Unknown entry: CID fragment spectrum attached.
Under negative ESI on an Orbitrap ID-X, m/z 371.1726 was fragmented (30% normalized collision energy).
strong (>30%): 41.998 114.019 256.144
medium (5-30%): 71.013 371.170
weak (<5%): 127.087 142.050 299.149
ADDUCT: [M-H]-
NEUTRAL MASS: 372.1798
PRECURSOR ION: C19H23N4O4-
FRAGMENTS: 41.998 CNO-
DIAGNOSTIC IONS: 41.998 = cyanate
FORMULA: C19H24N4O4
RDBE: 10
CLASS: Organoheterocyclic compounds > Indoles and derivatives > Tryptamines and derivatives
GROUPS: carboxylic acid; amide; urea; benzene ring; indole; piperazine
SMILES: O=C(O)CCNC(=O)N1CCN(C(=O)CCc2c[nH]c3ccccc23)CC1
